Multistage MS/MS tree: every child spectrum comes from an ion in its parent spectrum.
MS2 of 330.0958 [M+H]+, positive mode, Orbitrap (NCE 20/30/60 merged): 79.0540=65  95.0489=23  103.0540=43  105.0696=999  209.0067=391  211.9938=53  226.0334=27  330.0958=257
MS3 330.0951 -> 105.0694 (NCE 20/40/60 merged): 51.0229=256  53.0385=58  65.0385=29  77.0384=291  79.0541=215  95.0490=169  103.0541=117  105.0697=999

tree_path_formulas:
C18H17FNO2S+ -(C10H8FNO2S)-> C8H9+
1. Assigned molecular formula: C18H16FNO2S
2. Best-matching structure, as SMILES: COc1c(C(=O)NCc2ccccc2C)sc2cccc(F)c12
